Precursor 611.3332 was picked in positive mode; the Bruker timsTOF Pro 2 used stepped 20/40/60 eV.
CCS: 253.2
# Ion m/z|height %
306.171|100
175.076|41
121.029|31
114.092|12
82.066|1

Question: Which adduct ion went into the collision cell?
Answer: [2M+H]+
Question: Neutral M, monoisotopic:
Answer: 305.1627
Question: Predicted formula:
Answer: C17H23NO4
Question: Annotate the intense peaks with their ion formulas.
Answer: 306.171 C17H24NO4+, 175.076 C11H11O2+, 121.029 C7H5O2+, 114.092 C6H12NO+
Question: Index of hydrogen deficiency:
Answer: 7
Question: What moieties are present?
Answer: amide; alcohol; methoxy; benzene ring; pyrrolidine
Question: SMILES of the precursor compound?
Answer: COC1CC(CO)N(C(=O)c2ccc(OCC3CC3)cc2)C1
Question: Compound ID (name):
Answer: [(2S,4S)-1-[4-(cyclopropylmethoxy)benzoyl]-4-methoxypyrrolidin-2-yl]methanol
